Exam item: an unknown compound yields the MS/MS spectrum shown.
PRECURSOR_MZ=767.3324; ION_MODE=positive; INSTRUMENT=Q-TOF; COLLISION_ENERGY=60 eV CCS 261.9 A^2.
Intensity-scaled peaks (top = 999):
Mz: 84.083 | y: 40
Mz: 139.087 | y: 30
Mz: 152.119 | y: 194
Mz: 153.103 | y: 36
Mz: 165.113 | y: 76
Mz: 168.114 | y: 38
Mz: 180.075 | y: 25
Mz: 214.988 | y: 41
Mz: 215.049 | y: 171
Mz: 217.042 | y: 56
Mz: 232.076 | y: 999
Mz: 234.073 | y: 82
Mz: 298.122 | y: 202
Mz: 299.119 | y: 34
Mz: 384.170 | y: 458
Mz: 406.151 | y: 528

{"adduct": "[2M+H]+", "formula": "C16H25N5O4S", "name": "1-[1-({6,6-dimethyl-5H,6H,7H-pyrazolo[3,2-b][1,3]oxazin-3-yl}sulfonyl)piperidin-3-yl]imidazolidin-2-one", "smiles": "CC1(C)COc2c(S(=O)(=O)N3CCCC(N4CCNC4=O)C3)cnn2C1"}
